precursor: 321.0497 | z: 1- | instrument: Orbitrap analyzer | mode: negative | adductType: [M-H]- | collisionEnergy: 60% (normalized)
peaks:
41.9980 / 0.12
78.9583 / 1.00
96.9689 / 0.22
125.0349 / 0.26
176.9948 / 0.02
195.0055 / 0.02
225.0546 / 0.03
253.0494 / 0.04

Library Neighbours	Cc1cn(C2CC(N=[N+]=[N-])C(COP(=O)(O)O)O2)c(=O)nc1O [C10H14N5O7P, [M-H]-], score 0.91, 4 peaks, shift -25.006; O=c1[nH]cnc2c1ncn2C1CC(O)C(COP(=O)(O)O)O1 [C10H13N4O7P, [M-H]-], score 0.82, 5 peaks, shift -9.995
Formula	C10H15N2O8P
Fragments	41.9980 CNO-
Diagnostic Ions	41.9980 = cyanate
Np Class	Carbohydrates > Nucleosides > Pyrimidine nucleos(t)ides
Smiles	Cc1cn(C2CC(O)C(COP(=O)(O)O)O2)c(=O)[nH]c1=O
Name	5'-Thymidylic acid
Reported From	Homo sapiens, Escherichia coli
